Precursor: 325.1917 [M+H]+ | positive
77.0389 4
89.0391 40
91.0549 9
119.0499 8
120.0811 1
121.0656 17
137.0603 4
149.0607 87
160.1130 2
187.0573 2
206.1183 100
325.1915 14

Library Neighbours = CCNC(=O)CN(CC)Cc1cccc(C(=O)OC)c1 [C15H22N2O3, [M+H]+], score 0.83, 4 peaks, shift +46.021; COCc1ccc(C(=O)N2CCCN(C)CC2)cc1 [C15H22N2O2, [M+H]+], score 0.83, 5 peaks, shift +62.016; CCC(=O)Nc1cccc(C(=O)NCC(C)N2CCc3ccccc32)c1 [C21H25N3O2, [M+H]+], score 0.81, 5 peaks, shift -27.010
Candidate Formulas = C13H24N8S (-0.1 ppm), C20H24N2O2 (+2.0 ppm), C18H23F3N2 (+9.5 ppm), C17H25F5 (-9.9 ppm); 27 CHNOPSFCl formulas within 10 ppm
Formula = C20H24N2O2
Smiles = COCc1cccc(C(=O)NCC(C)N2CCc3ccccc32)c1
Instrument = Bruker timsTOF Pro 2
Collision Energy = 20/40/60 eV combined
Ccs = 184.7
